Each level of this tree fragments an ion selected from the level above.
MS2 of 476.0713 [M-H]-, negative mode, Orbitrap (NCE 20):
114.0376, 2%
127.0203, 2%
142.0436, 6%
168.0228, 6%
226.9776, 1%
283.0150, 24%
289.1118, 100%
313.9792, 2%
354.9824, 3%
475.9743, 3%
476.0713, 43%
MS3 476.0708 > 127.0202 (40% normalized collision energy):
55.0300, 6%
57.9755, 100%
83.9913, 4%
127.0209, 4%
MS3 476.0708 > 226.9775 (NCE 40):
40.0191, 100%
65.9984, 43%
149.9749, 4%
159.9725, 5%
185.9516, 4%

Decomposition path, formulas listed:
C21H20Cl2N5O2S- -(C17H15Cl2N2O2)-> C4H5N3S-
1. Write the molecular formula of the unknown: C21H21Cl2N5O2S
2. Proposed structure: CC(NC(=O)CSc1nnc(CC(=O)Nc2ccc(Cl)c(Cl)c2)n1C)c1ccccc1
